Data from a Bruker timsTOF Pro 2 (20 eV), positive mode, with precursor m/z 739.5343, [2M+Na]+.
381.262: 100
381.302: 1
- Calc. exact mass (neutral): 358.2733
- Neutral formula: C21H34N4O
- Molecular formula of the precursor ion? C42H68N8NaO2+
